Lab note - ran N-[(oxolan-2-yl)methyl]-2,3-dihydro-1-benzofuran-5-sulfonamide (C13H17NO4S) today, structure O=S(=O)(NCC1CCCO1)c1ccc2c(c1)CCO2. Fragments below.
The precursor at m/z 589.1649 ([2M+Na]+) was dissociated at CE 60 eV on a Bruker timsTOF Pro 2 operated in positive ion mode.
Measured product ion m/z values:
# >30%
306.0780
# 5-30%
152.0337
# <5%
152.0296,152.0381,147.0728,154.0985
Ion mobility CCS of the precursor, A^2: 241.4
